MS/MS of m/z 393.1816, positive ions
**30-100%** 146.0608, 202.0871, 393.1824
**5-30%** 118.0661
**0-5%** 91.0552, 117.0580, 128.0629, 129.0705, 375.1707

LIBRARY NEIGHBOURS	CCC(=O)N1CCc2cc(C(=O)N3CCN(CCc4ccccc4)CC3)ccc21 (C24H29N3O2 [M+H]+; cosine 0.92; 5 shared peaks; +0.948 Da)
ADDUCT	[M+H]+
FORMULA	C23H24N2O4
SMILES	CCC(=O)N1CCc2cc(C(=O)N3CC(C(=O)O)C(c4ccccc4)C3)ccc21
INSTRUMENT	Bruker timsTOF Pro 2
COLLISION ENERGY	stepped 20/40/60 eV
CCS	201.6
